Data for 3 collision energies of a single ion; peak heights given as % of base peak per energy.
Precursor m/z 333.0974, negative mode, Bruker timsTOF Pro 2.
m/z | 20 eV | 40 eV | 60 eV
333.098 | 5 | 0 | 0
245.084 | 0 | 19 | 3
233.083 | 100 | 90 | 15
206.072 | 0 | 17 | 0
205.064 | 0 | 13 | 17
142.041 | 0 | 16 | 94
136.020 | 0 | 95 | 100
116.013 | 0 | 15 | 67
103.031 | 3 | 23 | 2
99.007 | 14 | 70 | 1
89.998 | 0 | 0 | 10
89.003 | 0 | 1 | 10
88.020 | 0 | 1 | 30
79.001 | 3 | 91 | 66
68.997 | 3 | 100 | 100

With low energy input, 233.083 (C14H9N4-) is the prominent product ion; with high energy input, 136.020 (C7H3FNO-) is.
adduct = [M-H]-
formula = C16H13F3N4O
smiles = FC(F)(F)COc1ncccc1CNc1ncnc2ccccc12
